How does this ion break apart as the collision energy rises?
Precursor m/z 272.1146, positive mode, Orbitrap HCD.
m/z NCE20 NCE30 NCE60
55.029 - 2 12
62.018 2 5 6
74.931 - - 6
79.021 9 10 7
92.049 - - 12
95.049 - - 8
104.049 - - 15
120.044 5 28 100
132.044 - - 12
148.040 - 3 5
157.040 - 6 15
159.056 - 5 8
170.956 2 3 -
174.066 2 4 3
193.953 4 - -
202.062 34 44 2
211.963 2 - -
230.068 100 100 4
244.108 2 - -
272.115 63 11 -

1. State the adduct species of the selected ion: [M+H]+
2. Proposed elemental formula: C13H13N5O2
3. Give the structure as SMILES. [nH]1nc2c(=O)nc(-c3ccccc3OCCC)nc-2[nH]1
4. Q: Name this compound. Zaprinast
